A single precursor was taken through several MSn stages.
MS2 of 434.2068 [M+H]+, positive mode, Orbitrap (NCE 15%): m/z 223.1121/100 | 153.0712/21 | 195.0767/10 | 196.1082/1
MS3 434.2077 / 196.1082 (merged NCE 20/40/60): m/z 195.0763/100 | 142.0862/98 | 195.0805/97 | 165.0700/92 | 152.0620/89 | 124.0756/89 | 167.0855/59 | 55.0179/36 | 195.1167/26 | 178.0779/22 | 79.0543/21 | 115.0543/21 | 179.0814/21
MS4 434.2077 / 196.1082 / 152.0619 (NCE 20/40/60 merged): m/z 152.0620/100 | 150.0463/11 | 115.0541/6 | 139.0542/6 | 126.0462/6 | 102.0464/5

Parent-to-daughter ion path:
C25H28N3O4+, minus C16H14O2 gives C9H14N3O2+
formula	C25H27N3O4
smiles	CC1Cc2cc(-c3ccc(CNC(=O)C4CCC5(CC4)NC(=O)NC5=O)cc3)ccc2O1
